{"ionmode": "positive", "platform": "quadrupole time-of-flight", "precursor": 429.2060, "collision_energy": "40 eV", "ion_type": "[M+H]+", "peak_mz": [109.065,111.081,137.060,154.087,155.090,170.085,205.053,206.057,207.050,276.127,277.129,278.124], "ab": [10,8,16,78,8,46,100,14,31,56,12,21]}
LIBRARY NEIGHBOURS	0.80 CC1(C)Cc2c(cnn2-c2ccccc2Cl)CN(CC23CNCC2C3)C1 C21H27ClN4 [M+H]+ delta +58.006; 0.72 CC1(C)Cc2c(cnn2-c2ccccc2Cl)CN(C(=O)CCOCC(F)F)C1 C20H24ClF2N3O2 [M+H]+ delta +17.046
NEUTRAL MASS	428.1979
CANDIDATE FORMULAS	C20H30ClFN4O3 (-0.8 ppm), C23H29ClN4O2 (+1.9 ppm), C18H27ClF2N8 (-6.5 ppm), C24H32N2OS2 (+7.3 ppm); 127 CHNOPSFCl formulas within 10 ppm
FORMULA	C23H29ClN4O2
GROUPS	amide; lactam; benzene ring; pyrazole; aryl chloride
SMILES	CC1(C)Cc2c(cnn2-c2ccccc2Cl)CN(C(=O)CCC2(C)CCC(=O)N2)C1
